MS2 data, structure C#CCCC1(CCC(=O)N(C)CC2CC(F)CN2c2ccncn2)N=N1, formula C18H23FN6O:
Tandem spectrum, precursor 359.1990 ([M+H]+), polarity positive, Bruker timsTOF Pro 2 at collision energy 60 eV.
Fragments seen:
ions = [(160.0879, 100), (77.0389, 68), (180.0938, 39), (82.0655, 38), (91.0550, 32), (80.0499, 31), (120.0564, 30), (96.0815, 29), (133.0771, 28), (81.0576, 28), (132.0566, 26), (134.0731, 25), (146.0722, 25), (108.0567, 24), (79.0295, 20), (121.0640, 19)]
